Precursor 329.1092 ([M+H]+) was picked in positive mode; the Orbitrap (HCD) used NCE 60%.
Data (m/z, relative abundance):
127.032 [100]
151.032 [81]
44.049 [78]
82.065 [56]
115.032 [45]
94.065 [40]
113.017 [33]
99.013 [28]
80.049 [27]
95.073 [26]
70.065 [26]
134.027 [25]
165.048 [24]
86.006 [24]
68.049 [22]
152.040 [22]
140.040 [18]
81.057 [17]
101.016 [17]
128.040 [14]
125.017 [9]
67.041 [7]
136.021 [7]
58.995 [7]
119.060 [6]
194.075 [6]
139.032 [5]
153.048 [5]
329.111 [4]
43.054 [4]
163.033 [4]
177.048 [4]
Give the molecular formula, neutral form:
C13H20N4O2S2
SMILES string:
N1(c2nccs2)CC2CN(S(=O)(=O)N3CCCC3)CC2C1
